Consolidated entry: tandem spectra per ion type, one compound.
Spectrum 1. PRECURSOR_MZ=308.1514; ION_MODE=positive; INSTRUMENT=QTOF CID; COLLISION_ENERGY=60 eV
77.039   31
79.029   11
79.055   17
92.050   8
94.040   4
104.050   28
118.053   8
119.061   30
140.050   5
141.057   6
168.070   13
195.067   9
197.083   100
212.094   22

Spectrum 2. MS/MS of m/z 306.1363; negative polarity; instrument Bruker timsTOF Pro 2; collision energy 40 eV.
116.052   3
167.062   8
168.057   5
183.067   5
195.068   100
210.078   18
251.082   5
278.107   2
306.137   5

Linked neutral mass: 307.1441 from 308.1514 as [M+H]+; 307.1436 from 306.1363 as [M-H]-
Question: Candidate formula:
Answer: C17H17N5O
Question: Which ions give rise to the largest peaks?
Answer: from the [M-H]- precursor, 251.082 C13H9N5O-, 210.078 C11H8N5-, 195.068 C11H7N4-
Question: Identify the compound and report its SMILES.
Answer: c1ccc(-c2nnc3ccc(NC4CC5CCC4O5)nn23)cc1
